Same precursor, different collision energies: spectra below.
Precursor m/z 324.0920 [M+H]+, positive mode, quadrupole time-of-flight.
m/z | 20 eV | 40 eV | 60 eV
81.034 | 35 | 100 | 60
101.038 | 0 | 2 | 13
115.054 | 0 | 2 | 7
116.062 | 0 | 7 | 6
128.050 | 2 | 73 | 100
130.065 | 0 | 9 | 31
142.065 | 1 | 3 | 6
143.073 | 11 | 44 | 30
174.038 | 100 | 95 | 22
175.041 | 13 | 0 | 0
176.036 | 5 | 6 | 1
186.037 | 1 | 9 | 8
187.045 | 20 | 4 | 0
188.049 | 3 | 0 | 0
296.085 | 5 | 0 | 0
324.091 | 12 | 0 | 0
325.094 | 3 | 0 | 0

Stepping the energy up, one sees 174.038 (C10H8NS+) lose its lead to 128.050 (C9H6N+).
Elemental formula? C16H13N5OS
Compound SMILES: n1nnc(SCc2ccc3ccccc3n2)n1Cc1ccco1
